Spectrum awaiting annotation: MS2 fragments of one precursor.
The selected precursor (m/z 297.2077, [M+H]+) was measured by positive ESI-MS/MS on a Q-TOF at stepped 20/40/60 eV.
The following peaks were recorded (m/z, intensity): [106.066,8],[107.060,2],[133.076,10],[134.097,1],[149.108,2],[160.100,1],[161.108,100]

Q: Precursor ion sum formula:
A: C18H25N4+
Q: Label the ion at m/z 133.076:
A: C8H9N2+
Q: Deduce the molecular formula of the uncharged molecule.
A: C18H24N4
Q: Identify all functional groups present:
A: tertiary amine, aniline nitrogen, pyridine, pyrrolidine
Q: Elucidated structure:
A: CN(CCc1ccncc1)Cc1ccc(N2CCCC2)nc1
